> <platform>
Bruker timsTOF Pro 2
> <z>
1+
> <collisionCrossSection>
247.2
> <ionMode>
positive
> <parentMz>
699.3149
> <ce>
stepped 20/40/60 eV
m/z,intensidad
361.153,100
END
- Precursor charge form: [2M+Na]+
- Composition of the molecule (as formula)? C20H22N2O3
- Determine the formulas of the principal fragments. 361.153 C20H22N2NaO3+
